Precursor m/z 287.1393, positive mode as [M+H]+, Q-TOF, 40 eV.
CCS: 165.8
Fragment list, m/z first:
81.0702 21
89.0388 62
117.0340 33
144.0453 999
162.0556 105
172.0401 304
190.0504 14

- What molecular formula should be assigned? C16H18N2O3
- Compound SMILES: CC1(NC(=O)c2cc3ccccc3c(=O)[nH]2)CCOCC1
